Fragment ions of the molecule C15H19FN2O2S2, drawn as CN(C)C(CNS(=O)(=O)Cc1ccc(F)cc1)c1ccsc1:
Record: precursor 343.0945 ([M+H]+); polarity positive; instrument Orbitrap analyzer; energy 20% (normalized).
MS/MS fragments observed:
strong (30-100%): 46.0651 [C2H8N+] / 109.0447 [C7H6F+] / 234.0748 / 343.0946 [C15H20FN2O2S2+] | medium (5-30%): 171.9886 [C6H6NOS2+] / 205.0484 | weak (0-5%): 78.0006 [CH4NOS+] / 125.0293 [C6H7NS+] / 203.0327 / 233.0670 / 298.0368 [C13H13FNO2S2+]
